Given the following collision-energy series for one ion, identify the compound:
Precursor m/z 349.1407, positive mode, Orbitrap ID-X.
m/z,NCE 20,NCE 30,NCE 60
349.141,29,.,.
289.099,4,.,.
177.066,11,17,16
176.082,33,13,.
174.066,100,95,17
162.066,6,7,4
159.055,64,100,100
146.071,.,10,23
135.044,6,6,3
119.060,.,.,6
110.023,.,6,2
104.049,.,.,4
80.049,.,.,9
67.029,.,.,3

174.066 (C9H8N3O+) is most intense at low collision energy but is overtaken by 159.055 (C9H7N2O+) at high collision energy.
{"adduct": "[M+H]+", "fragments": "176.082 C9H10N3O+, 174.066 C9H8N3O+, 159.055 C9H7N2O+, 146.071 C8H8N3+", "formula": "C18H16N6O2", "smiles": "Cn1nc(C(=O)N2CCc3nc4cc[nH]n4c(=O)c3C2)c2ccccc21", "name": "7-[(1-methyl-1H-indazol-3-yl)carbonyl]-5,6,7,8-tetrahydropyrazolo[1,5-a]pyrido[4,3-d]pyrimidin-9(1H)-one"}
